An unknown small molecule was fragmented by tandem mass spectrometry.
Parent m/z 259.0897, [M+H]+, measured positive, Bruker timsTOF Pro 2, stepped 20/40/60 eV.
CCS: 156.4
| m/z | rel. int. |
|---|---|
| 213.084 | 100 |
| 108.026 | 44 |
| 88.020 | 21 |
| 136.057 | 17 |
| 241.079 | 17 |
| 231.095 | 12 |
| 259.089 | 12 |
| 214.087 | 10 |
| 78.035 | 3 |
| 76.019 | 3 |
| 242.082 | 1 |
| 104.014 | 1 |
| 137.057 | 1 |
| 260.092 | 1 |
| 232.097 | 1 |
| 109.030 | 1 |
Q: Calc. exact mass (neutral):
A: 258.0816
Q: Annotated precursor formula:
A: C11H13F2N2O3+
Q: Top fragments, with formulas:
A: 213.084 C10H11F2N2O+; 108.026 C3H4F2NO+; 88.020 C3H3FNO+
Q: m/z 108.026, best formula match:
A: C3H4F2NO+
Q: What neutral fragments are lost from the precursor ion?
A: CH2O2 (formic acid (or H2O + CO)) to 213.084
Q: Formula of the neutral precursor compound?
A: C11H12F2N2O3
Q: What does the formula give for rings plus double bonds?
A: 6
Q: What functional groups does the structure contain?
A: carboxylic acid; amide; pyridine
Q: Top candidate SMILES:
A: CCN(CC(F)F)C(=O)c1ccnc(C(=O)O)c1
